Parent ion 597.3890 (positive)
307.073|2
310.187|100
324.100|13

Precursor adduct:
[2M+Na]+
MolecularFormula:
C17H25N3O
Identify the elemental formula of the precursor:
C34H50N6NaO2+
Top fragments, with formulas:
310.187 C17H25N3NaO+
MS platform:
Bruker timsTOF Pro 2
CE:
stepped 20/40/60 eV
CCS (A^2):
243.5
